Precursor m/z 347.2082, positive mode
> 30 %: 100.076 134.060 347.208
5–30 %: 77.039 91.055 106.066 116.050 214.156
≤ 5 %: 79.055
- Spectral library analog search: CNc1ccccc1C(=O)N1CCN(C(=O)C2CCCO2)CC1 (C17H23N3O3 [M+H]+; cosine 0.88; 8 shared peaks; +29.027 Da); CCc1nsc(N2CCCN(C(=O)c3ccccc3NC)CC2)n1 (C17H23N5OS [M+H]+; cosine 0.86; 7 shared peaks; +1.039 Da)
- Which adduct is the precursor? [M+H]+
- Candidate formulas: C9H28FN8O3P (+0.9 ppm), C18H26N4O3 (+1.3 ppm), C15H30N4O3S (-8.5 ppm), C14H22N10O (+9.0 ppm), C15H27F5N2O (-9.9 ppm); 28 CHNOPSFCl formulas within 10 ppm
- Suggest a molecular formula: C18H26N4O3
- Which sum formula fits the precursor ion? C18H27N4O3+
- Peak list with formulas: 214.156 C10H20N3O2+, 134.060 C8H8NO+, 116.050 C8H6N+, 106.066 C7H8N+, 100.076 C5H10NO+, 91.055 C7H7+, 79.055 C6H7+, 77.039 C6H5+
- Deduced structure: CNc1ccccc1C(=O)N1CCN(C(=O)CN2CCOCC2)CC1
- Instrument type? Bruker timsTOF Pro 2
- Collision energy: stepped 20/40/60 eV
- Collision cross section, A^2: 178.6
